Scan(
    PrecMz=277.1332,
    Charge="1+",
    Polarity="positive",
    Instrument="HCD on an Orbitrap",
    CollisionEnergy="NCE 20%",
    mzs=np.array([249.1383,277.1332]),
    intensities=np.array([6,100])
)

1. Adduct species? [M+H]+
2. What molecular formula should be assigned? C18H16N2O
3. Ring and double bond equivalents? 12
4. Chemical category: Organoheterocyclic compounds / Pyridines and derivatives
5. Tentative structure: O=C1C(=Cc2ccncc2)CCCC1=Cc1ccncc1
6. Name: SC66
